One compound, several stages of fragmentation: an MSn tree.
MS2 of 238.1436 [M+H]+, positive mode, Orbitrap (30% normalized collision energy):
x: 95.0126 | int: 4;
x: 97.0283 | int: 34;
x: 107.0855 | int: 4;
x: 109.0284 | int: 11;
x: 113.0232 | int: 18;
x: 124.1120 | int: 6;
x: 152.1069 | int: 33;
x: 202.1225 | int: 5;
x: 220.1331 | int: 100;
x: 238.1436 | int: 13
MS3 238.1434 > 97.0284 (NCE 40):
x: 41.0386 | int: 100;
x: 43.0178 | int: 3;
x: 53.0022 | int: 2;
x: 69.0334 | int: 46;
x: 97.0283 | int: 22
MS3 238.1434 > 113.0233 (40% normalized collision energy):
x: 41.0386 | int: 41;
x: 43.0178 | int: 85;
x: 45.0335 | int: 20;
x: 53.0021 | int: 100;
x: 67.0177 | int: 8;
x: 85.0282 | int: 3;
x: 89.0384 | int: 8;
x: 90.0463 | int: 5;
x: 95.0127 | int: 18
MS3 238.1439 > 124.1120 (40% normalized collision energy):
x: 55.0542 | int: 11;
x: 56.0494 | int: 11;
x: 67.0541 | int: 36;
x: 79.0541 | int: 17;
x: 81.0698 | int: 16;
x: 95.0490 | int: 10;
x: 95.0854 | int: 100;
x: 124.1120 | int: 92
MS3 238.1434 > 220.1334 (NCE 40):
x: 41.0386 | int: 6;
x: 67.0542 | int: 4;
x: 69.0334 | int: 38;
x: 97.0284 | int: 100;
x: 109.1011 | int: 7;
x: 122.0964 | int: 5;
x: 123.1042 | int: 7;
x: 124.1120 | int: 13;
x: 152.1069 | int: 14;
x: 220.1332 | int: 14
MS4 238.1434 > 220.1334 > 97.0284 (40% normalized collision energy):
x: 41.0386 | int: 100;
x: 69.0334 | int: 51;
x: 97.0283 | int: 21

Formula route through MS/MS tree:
C13H20NO3+ -(C8H15NO)-> C5H5O2+
C13H20NO3+ -(C8H15N)-> C5H5O3+
C13H20NO3+ -(C5H6O3)-> C8H14N+
C13H20NO3+ -(H2O)-> C13H18NO2+ -(C8H13N)-> C5H5O2+
{"formula": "C13H19NO3", "smiles": "O=C(O)C1(C(=O)N2CC3CCCCC3C2)CC1"}
